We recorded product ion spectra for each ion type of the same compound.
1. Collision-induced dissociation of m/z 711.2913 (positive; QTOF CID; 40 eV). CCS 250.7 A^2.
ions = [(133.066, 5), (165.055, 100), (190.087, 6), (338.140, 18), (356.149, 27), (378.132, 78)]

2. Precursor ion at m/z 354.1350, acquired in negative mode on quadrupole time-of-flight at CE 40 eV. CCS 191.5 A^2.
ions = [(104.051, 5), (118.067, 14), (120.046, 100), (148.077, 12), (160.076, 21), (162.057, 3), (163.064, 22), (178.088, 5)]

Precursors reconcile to 355.1420 from 711.2913 as [2M+H]+; 355.1423 from 354.1350 as [M-H]-.
Neutral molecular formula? C20H21NO5
Determine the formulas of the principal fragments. from the [M-H]- precursor, 163.064 C9H9NO2-, 160.076 C10H10NO-, 148.077 C9H10NO-, 120.046 C7H6NO-, 118.067 C8H8N-
Structure, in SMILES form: COc1ccc(CNC(=O)CC2OCCc3ccccc32)cc1C(=O)O
